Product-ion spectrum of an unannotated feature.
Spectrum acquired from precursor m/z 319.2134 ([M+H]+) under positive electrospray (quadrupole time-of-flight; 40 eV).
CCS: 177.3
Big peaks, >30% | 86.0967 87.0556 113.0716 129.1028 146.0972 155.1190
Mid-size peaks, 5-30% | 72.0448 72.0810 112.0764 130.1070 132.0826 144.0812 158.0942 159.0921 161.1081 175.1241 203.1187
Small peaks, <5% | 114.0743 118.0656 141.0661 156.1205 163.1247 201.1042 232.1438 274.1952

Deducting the [M+H]+ adduct from the precursor gives 319.2134 - 1.0073 = 318.2061 Da.
Filtering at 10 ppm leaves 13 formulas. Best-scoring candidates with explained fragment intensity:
C17H26N4O2 +1.7 ppm, 98%
C14H27FN4O3 -1.9 ppm, 78%
C15H31N2O3P -3.5 ppm, 76%
C10H23FN10O +6.6 ppm, 81%
Checked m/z 158.0942 again - fits C6H12N3O2+ under C17H26N4O2, nothing fits under C10H23FN10O.
The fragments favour C17H26N4O2 (+1.7 ppm; RDBE 7).
Given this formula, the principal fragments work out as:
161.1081 C10H13N2+, loss of C7H14N2O2
155.1190 C8H15N2O+, loss of C9H12N2O
146.0972 C10H12N+, loss of C7H15N3O2
132.0826 C9H10N+, loss of C8H17N3O2
129.1028 C6H13N2O+, loss of C11H14N2O
113.0716 C5H9N2O+, loss of C12H18N2O
87.0556 C3H7N2O+, loss of C14H20N2O
86.0967 C5H12N+, loss of C12H15N3O2
72.0448 C3H6NO+, loss of C14H21N3O
All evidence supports C17H26N4O2 with the connectivity CC(C)N(CC(N)=O)CC(=O)NCCN1CCc2ccccc21.
